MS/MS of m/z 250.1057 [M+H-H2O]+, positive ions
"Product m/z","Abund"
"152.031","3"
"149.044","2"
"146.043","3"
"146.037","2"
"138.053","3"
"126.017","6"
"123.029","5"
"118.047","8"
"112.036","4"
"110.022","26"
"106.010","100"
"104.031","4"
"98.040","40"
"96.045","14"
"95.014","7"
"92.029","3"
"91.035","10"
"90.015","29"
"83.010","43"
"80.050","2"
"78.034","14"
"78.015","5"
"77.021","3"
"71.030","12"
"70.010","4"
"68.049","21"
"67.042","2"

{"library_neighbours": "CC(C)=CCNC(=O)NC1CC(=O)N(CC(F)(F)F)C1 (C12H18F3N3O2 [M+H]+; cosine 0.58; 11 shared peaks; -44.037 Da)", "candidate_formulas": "C11H16F3NO3 (+2.8 ppm), C8H18ClN5O3 (-3.1 ppm), C8H17N3O7 (+8.8 ppm); 14 CHNOPSFCl formulas within 10 ppm", "formula": "C11H16F3NO3", "fragments": "118.047 C5H6F2N+, 110.022 C3H3F3N+, 106.010 C3H2F2NO+, 96.045 C5H6NO+, 90.015 C3H2F2N+, 83.010 C2H2F3+, 78.034 C5H4N+, 68.049 C4H6N+", "name": "2-[butyl(2,2,2-trifluoroethyl)carbamoyl]cyclopropane-1-carboxylic acid", "smiles": "C1C(C(=O)O)C1C(=O)N(CCCC)CC(F)(F)F", "instrument": "Bruker timsTOF Pro 2", "collision_energy": "60 eV", "ccs": "148.6"}
